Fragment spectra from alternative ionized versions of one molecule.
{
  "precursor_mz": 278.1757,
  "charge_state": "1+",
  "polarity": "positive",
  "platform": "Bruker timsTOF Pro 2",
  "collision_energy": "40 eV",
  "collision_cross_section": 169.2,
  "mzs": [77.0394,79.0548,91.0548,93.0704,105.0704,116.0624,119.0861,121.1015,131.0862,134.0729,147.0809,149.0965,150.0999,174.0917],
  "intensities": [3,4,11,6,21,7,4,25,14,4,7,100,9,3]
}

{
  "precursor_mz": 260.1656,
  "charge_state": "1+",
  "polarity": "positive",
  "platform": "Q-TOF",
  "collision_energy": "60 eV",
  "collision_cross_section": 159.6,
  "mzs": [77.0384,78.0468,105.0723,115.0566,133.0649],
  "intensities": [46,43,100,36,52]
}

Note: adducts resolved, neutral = 277.1684 from 278.1757 as [M+H]+; 277.1689 from 260.1656 as [M+H-H2O]+.
Formula: C16H23NO3
Fragments: from the [M+H]+ precursor, 149.0965 C10H13O+, 131.0862 C10H11+, 121.1015 C9H13+, 105.0704 C8H9+, 91.0548 C7H7+
Smiles: Cc1cc(CCNC(=O)CC2(O)CCC2)cc(C)c1O
